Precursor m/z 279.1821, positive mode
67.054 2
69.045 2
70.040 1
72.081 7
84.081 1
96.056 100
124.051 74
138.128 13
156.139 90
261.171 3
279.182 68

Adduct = [M+H]+
Candidate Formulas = C14H22N4O2 (+2.0 ppm), C11H23FN4O3 (-2.1 ppm), C14H30OS2 (+3.7 ppm), C13H27ClN2O2 (-4.6 ppm), C9H23ClN8 (+5.0 ppm); 7 CHNOPSFCl formulas within 10 ppm
Formula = C14H22N4O2
Smiles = CC1(C)CN(C(=O)CCc2nnc[nH]2)C2CCCC2O1
Instrument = Bruker timsTOF Pro 2
Collision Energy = stepped 20/40/60 eV
Ccs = 167.1
